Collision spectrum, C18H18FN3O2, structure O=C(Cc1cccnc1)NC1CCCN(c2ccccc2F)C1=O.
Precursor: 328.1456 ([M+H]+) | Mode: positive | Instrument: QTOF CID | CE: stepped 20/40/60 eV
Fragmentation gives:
mz,intensity,formula
70.065,13,C4H8N+
92.050,22,C6H6N+
120.045,62,C7H6NO+
122.041,19,C7H5FN+
164.088,100,C10H11FN+
191.099,13,C11H12FN2+
209.110,71,C11H14FN2O+
328.146,60,C18H19FN3O2+
Collision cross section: 176.5
